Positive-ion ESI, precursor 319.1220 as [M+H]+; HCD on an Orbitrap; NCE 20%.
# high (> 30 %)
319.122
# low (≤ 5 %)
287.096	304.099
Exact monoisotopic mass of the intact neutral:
318.1150
PRECURSOR_FORMULA:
C15H19N4O2S+
Annotate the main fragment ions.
304.099 C14H16N4O2S+
Composition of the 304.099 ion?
C14H16N4O2S+
Parent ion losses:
CH3 (a methyl radical) to 304.099
Chemical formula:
C15H18N4O2S
Determine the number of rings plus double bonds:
9
Structural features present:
amide; methoxy; aniline nitrogen; thioether; benzene ring; pyrimidine
Identify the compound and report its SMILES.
COc1ccc(NC(C)=O)cc1Nc1nc(SC)ncc1C
Which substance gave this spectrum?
N-(4-methoxy-3-{[5-methyl-2-(methylsulfanyl)pyrimidin-4-yl]amino}phenyl)acetamide
